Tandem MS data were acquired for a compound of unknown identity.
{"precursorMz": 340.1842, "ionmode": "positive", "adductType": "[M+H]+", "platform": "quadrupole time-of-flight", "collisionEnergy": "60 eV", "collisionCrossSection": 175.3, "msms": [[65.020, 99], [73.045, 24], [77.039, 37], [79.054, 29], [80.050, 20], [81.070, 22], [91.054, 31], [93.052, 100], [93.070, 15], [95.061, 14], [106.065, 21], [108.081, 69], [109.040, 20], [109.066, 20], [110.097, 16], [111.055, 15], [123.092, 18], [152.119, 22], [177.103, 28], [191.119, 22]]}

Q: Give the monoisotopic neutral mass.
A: 339.1758
Q: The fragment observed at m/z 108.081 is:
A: C7H10N+
Q: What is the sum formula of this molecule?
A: C17H23F2N3O2
Q: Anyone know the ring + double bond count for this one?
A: 7
Q: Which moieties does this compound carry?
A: amide; pyrrolidine
Q: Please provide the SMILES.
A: CC(C)(C(=O)N1CC2CCCC2(c2nnc(C3CC3)o2)C1)C(F)F
